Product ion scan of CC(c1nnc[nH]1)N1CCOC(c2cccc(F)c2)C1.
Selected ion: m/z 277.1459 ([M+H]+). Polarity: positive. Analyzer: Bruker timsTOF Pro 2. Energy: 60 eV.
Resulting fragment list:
| m/z | rel. int. | ion |
|---|---|---|
| 96.056 | 100 |  |
| 109.046 | 77 | C7H6F+ |
| 148.056 | 51 | C9H7FN+ |
| 135.048 | 47 | C8H6FN+ |
| 103.055 | 26 | C8H7+ |
| 101.038 | 24 | C8H5+ |
| 133.045 | 23 | C9H6F+ |
| 136.056 | 23 | C8H7FN+ |
